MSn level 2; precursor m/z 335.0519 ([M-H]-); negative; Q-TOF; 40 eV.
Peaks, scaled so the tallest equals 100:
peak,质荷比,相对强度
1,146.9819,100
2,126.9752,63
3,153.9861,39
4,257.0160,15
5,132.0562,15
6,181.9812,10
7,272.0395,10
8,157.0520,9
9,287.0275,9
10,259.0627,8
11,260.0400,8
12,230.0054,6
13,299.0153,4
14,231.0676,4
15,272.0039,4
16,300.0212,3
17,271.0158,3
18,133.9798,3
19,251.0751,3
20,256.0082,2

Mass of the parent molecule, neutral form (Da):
336.0589
Which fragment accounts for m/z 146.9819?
C6H2ClF2-
m/z 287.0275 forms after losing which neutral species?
CH3FN
Give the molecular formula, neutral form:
C15H11ClF2N4O
What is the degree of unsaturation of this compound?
11
Canonical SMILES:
Cn1ncc2cc(C(=O)NCc3cc(F)c(Cl)cc3F)cnc21
